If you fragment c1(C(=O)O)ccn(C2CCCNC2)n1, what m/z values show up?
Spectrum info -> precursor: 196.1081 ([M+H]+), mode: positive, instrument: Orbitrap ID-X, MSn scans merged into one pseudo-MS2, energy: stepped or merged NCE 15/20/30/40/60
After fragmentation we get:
mz         I(rel)     Ion
42.0337    4          C2H4N+
55.0540    14         C4H7+
56.0492    44         C3H6N+
84.0805    100        C5H10N+
86.0034    4
112.0392   4
196.1081   90         C9H14N3O2+
